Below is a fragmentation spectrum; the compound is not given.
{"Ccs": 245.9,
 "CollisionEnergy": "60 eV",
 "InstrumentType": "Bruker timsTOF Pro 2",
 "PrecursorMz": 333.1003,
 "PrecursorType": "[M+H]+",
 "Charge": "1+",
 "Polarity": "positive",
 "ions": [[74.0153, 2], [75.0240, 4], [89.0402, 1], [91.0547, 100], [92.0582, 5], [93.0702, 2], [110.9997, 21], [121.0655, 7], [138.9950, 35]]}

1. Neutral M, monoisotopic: 332.0928
2. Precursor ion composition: C17H18ClN2O3+
3. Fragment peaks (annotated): 138.9950 C7H4ClO+, 110.9997 C6H4Cl+, 91.0547 C7H7+
4. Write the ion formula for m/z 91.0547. C7H7+
5. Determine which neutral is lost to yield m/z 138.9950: C10H14N2O2
6. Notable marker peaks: 91.0547 = benzyl/tropylium
7. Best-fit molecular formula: C17H17ClN2O3
8. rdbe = 10
9. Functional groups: amide, methoxy, benzene ring, aryl chloride
10. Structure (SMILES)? COc1ccccc1CNC(=O)CNC(=O)c1ccccc1Cl
